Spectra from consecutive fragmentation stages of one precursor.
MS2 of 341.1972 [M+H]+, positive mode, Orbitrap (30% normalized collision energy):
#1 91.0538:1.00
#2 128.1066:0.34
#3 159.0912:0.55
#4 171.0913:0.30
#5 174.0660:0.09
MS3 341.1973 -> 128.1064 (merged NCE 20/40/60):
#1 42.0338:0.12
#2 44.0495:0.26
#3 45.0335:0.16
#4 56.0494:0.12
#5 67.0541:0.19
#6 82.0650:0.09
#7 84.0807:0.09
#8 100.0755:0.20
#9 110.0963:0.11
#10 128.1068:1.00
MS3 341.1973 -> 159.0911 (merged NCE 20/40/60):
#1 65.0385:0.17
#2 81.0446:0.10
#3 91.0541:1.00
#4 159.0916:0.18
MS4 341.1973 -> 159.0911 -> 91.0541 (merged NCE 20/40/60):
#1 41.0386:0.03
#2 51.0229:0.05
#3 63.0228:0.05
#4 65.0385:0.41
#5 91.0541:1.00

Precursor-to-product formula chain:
C19H25N4O2+ -(C12H11N3O)-> C7H14NO+
C19H25N4O2+ -(C9H14N2O2)-> C10H11N2+ -(C3H4N2)-> C7H7+
Question: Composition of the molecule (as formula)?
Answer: C19H24N4O2
Question: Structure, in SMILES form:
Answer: O=C(NCc1cnn(Cc2ccccc2)c1)N1CCOCC2(CC2)C1
Question: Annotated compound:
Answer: N-[(1-benzyl-1H-pyrazol-4-yl)methyl]-5-oxa-8-azaspiro[2.6]nonane-8-carboxamide
